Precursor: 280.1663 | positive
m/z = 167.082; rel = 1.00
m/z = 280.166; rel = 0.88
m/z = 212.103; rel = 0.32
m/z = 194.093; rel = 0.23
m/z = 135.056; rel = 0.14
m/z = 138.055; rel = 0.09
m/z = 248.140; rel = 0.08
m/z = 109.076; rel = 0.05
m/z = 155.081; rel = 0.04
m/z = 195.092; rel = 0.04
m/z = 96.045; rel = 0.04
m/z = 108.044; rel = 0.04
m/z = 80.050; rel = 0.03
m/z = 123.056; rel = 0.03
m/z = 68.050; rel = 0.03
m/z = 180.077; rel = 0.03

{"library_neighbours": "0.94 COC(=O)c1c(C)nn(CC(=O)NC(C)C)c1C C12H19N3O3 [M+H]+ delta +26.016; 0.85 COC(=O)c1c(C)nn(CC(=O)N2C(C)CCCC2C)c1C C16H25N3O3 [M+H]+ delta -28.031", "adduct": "[M+H]+", "neutral_mass": "279.1583", "formula": "C14H21N3O3", "fragments": "212.103 C9H14N3O3+, 194.093 C9H12N3O2+, 167.082 C8H11N2O2+, 138.055 C7H8NO2+, 135.056 C7H7N2O+", "groups": "ester; amide; methoxy; pyrazole", "smiles": "n1(CC(=O)NC2CCCC2)nc(C)c(C(=O)OC)c1C", "name": "methyl 1-[(cyclopentylcarbamoyl)methyl]-3,5-dimethyl-1H-pyrazole-4-carboxylate", "instrument": "Bruker timsTOF Pro 2", "collision_energy": "20/40/60 eV combined", "ccs": "171.9"}
